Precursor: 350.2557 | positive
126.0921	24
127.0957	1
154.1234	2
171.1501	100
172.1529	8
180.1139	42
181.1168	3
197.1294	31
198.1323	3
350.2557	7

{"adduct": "[M+H]+", "neutral_mass": "349.2478", "candidate_formulas": "C18H31N5O2 (+1.9 ppm), C13H29F2N9 (-8.5 ppm), C18H36FNO2S (+9.6 ppm); 12 CHNOPSFCl formulas within 10 ppm", "formula": "C18H31N5O2", "precursor_ion": "C18H32N5O2+", "smiles": "C(CC(C)C)n1ccc(NC(=O)N2CCC(CC(=O)N(C)C)CC2)n1", "instrument": "Bruker timsTOF Pro 2", "collision_energy": "20 eV", "ccs": "194.2"}
